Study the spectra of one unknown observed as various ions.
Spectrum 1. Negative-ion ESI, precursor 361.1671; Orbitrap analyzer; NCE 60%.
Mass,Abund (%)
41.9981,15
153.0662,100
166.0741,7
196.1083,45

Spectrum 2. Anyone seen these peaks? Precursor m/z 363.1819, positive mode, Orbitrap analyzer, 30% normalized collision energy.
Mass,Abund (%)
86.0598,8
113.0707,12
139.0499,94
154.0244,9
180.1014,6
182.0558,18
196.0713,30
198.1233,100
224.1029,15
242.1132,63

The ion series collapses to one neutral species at 362.1744 from 361.1671 as [M-H]-, 362.1746 from 363.1819 as [M+H]+.
Question: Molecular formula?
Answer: C18H23FN4O3
Question: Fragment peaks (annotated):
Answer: from the [M-H]- precursor, 196.1083 C9H14N3O2-; 166.0741 C8H10N2O2-; 153.0662 C7H9N2O2-; 41.9981 CNO-
Question: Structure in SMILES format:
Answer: CCc1ccc(NC(=O)N2CCC3(C2)NC(=O)N(C(C)C)C3=O)cc1F
